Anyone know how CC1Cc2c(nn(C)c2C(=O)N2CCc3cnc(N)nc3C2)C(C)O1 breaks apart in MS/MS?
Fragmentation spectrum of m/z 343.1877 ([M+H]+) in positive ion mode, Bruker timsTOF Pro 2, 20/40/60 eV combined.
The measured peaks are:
big peaks, above 30% of base peak: m/z 134.072 [C7H8N3+],149.078,177.103 [C10H13N2O+],325.177 [C17H21N6O+],343.188 [C17H23N6O2+]
mid-size peaks, 5-30%: m/z 92.050 [C6H6N+],107.061 [C6H7N2+],177.078 [C8H9N4O+]
Ion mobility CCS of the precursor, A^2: 183.1
